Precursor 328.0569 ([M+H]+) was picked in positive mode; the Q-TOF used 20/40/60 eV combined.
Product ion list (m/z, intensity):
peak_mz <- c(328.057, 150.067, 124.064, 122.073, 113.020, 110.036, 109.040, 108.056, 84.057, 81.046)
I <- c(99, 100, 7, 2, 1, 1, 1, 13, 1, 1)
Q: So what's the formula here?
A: C13H11F2N3O3S
Q: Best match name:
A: 1-(3,5-difluorobenzenesulfonyl)-7-methyl-1H,2H,3H,5H-imidazo[1,2-a]pyrimidin-5-one
Q: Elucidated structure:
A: Cc1cc(=O)n2c(n1)N(S(=O)(=O)c1cc(F)cc(F)c1)CC2
